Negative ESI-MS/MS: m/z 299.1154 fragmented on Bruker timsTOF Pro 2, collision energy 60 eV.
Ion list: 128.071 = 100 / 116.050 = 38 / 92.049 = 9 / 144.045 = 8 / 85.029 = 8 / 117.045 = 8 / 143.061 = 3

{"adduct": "[M-H]-", "formula": "C15H16N4O3", "rdbe": "10", "smiles": "CC1(C(=O)O)CCN(C(=O)c2cn(-c3ccccc3)nn2)C1"}
